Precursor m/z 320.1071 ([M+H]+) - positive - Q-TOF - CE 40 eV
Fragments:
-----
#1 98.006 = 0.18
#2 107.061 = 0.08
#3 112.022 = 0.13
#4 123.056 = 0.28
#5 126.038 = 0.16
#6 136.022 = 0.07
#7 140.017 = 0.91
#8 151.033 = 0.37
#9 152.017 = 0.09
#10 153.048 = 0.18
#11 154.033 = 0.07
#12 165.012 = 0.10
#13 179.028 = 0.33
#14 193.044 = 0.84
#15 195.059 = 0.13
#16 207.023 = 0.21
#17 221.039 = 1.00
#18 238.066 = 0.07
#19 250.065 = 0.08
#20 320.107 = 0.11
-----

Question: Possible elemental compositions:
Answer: C15H17N3O3S (+2.4 ppm), C12H15F6NO2 (-2.7 ppm), C15H20ClF2NS (+7.9 ppm), C9H22ClN3O5S (+9.3 ppm); 61 CHNOPSFCl formulas within 10 ppm
Question: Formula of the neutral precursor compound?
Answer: C15H17N3O3S
Question: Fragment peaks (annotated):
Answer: 221.039 C10H9N2O2S+; 193.044 C9H9N2OS+; 151.033 C7H7N2S+
Question: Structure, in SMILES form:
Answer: O1CC2C(C1)C2NC(=O)c1sc(-c2c(C)noc2C)nc1C
